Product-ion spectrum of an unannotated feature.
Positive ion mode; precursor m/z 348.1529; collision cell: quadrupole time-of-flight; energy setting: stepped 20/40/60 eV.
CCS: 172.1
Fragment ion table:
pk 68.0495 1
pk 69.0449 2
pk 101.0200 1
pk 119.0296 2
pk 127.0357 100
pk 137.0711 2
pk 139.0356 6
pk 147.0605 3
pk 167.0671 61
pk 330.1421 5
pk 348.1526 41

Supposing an [M+H]+ ion, M works out to 348.1529 - 1.0073 = 347.1456 Da.
Elemental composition C18H19F2N3O2 (+3.1 ppm, RDBE 10), picked from 62 formulas within 10 ppm.
How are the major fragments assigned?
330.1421 C18H18F2N3O+, loss of water (H2O)
167.0671 C10H9F2+, loss of C8H11N3O2
139.0356 C8H5F2+, loss of C10H15N3O2
127.0357 C7H5F2+, loss of C11H15N3O2
These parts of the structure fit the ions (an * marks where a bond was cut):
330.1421 *C1CC(NC(=O)C2(c3c(F)cccc3F)CCC2)C1n1cccn1
167.0671 *C1(c2c(F)cccc2F)CCC1
Best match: 1-(2,6-difluorophenyl)-N-[(1S,2R,3R)-3-hydroxy-2-(1H-pyrazol-1-yl)cyclobutyl]cyclobutane-1-carboxamide (C18H19F2N3O2), SMILES O=C(NC1CC(O)C1n1cccn1)C1(c2c(F)cccc2F)CCC1
